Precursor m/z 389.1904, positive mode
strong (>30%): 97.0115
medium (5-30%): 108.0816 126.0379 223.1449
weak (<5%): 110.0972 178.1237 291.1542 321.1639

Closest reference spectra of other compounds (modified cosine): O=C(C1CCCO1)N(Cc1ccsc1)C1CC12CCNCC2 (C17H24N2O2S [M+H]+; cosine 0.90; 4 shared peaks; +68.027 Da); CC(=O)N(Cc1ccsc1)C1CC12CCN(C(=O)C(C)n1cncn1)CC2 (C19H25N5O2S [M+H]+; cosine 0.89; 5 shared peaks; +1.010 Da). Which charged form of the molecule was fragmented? [M+H]+. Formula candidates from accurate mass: C21H28N2O3S (+2.7 ppm), C20H30ClFO4 (+3.8 ppm), C10H26ClFN10O3 (-7.9 ppm), C12H27F2N6O4P (+8.2 ppm); 92 CHNOPSFCl formulas within 10 ppm. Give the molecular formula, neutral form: C21H28N2O3S. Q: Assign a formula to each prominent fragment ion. 223.1449 C12H19N2O2+; 126.0379 C6H8NS+; 110.0972 C7H12N+; 108.0816 C7H10N+; 97.0115 C5H5S+. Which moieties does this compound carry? amide; piperidine; thiophene. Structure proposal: C1CN(C(=O)C2CC2)CCC12CC2N(Cc1ccsc1)C(=O)C1CCCO1. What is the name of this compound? (2R)-N-{6-cyclopropanecarbonyl-6-azaspiro[2.5]octan-1-yl}-N-[(thiophen-3-yl)methyl]oxolane-2-carboxamide. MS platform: Bruker timsTOF Pro 2. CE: 40 eV. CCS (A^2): 187.9.
